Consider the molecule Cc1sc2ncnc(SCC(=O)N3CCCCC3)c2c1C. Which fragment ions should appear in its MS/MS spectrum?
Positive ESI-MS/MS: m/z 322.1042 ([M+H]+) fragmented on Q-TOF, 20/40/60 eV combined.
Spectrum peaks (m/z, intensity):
84.0809 / 0.28; 98.0965 / 0.19; 136.0222 / 0.04; 142.0684 / 0.05; 163.0332 / 0.41; 165.0487 / 0.11; 168.9919 / 0.04; 209.0209 / 0.46; 211.0169 / 0.05; 237.0161 / 0.61;
239.0119 / 0.06; 322.1049 / 1.00
Collision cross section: 177.4
